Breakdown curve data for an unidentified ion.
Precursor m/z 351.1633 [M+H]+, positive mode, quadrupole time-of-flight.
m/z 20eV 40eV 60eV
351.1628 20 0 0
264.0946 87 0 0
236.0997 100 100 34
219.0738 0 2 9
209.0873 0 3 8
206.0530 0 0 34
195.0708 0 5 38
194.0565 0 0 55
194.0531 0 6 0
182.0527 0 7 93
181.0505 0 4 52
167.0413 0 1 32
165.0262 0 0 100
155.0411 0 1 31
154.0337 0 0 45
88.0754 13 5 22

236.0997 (C12H12F2N3+) is most intense at low collision energy but is overtaken by 165.0262 (C8H3F2N2+) at high collision energy.
formula: C17H20F2N4O2
smiles: CC(C)C(Nc1cnc2cc(F)c(F)cc2n1)C(=O)N1CCOCC1
